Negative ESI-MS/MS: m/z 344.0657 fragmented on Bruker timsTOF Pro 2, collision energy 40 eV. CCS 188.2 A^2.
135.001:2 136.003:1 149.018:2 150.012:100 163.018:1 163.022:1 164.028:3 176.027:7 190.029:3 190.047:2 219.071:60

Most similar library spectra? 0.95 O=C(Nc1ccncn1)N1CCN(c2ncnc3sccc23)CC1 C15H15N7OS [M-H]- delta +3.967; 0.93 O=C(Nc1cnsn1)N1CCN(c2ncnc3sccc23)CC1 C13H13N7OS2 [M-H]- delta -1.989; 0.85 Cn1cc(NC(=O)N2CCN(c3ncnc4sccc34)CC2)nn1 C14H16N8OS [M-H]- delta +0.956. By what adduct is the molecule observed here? [M-H]-. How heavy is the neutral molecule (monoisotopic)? 345.0718. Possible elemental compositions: C15H15N5OS2 (+3.4 ppm), C12H11ClF3N7 (+3.8 ppm), C12H13F2N5O3S (+6.5 ppm); 98 CHNOPSFCl formulas within 10 ppm. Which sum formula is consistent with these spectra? C15H15N5OS2. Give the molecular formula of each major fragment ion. 219.071 C10H11N4S-, 164.028 C7H6N3S-, 150.012 C6H4N3S-. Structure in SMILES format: O=C(Nc1ccsc1)N1CCN(c2ncnc3sccc23)CC1. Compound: 4-{thieno[2,3-d]pyrimidin-4-yl}-N-(thiophen-3-yl)piperazine-1-carboxamide.
